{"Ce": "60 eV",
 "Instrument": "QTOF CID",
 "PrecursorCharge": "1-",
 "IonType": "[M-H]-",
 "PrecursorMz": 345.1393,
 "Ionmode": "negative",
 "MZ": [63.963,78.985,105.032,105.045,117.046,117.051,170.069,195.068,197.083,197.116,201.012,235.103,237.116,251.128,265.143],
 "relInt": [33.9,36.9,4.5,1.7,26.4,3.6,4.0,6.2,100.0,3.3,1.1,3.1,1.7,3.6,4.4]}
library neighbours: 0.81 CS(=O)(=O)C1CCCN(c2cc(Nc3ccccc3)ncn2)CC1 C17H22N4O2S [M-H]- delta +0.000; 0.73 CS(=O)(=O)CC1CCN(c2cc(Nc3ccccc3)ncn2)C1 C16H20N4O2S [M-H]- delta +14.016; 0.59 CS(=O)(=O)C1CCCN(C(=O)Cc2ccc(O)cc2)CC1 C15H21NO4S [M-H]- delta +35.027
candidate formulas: C17H22N4O2S (+0.7 ppm), C9H21ClF2N8O2 (+6.3 ppm), C15H21F3N4S (+7.7 ppm), C13H18N10S (+8.4 ppm); 68 CHNOPSFCl formulas within 10 ppm
formula: C17H22N4O2S
smiles: CS(=O)(=O)CC1CCN(c2cc(Nc3ccccc3)ncn2)CC1
